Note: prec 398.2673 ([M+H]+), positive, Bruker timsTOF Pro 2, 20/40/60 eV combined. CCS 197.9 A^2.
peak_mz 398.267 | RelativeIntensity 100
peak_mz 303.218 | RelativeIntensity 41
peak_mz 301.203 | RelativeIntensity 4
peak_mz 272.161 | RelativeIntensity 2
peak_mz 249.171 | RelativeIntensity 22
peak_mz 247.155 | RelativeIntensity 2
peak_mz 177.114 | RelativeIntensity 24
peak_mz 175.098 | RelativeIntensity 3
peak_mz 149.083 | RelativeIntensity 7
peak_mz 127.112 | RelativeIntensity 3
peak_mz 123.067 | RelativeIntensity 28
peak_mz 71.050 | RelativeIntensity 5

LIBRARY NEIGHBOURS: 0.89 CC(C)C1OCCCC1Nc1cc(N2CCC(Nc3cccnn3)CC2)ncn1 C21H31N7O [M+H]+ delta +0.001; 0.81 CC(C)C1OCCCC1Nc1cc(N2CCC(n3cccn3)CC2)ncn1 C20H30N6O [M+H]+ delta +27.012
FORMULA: C21H31N7O
FRAGMENTS: 303.218 C17H27N4O+; 249.171 C13H21N4O+; 177.114 C9H13N4+; 149.083 C7H9N4+; 123.067 C5H7N4+
RDBE: 10
GROUPS: piperidine; pyrimidine
SMILES: CC(C)C1OCCCC1Nc1ccnc(N2CCC(Nc3cccnn3)CC2)n1
NAME: N-[2-(propan-2-yl)oxan-3-yl]-2-{4-[(pyridazin-3-yl)amino]piperidin-1-yl}pyrimidin-4-amine
